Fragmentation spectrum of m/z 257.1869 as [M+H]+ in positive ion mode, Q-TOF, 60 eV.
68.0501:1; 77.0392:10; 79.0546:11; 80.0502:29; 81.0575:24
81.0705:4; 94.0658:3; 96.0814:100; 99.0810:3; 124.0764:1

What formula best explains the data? C13H24N2O3. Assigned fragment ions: 96.0814 C6H10N+; 81.0575 C5H7N+; 80.0502 C5H6N+. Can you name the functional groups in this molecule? amide; alcohol; secondary amine; piperidine. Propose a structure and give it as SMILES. O=C(CC1(O)CCCNC1)NCC1CCOCC1. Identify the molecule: 2-(3-hydroxypiperidin-3-yl)-N-[(oxan-4-yl)methyl]acetamide.
